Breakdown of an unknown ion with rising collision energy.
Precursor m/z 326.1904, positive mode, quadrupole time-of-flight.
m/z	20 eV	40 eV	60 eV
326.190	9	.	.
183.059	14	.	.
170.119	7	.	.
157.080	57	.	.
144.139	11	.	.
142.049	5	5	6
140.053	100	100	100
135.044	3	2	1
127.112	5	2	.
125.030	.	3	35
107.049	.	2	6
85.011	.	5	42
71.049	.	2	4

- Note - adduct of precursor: [M+H]+
- Peak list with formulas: 183.059 C8H11N2OS+, 157.080 C7H13N2S+, 144.139 C8H18NO+, 140.053 C7H10NS+, 125.030 C6H7NS+
- Give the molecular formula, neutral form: C16H27N3O2S
- Write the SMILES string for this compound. n1c(C(C)NC(=O)NC(C)CCC2CCCO2)csc1CC
